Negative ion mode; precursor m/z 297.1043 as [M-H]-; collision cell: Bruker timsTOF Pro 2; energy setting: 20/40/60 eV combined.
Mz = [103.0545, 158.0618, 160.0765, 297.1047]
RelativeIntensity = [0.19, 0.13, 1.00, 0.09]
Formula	C17H15FN2O2
Smiles	CN1CC(C(=O)Nc2ccc(F)cc2)c2ccccc2C1=O
